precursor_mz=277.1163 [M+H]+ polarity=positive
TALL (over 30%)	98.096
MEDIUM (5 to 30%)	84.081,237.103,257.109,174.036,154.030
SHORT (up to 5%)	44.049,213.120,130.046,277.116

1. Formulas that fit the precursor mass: C12H15F3N2O2 (+1.7 ppm), C17H18ClF (+3.3 ppm), C8H17N6O3P (-3.4 ppm), C9H17ClN6O2 (-4.1 ppm), C10H20N4OS2 (+4.2 ppm); 13 CHNOPSFCl formulas within 5 ppm
2. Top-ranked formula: C12H15F3N2O2
3. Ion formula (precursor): C12H16F3N2O2+
4. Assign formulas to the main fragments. 257.109 C12H15F2N2O2+; 237.103 C12H14FN2O2+; 174.036 C7H6F2NO2+; 154.030 C7H5FNO2+; 98.096 C6H12N+; 84.081 C5H10N+
5. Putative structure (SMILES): O=C(O)c1cn(CC2CCCCN2)cc1C(F)(F)F
6. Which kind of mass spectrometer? Orbitrap ID-X
7. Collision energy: 30% (normalized)
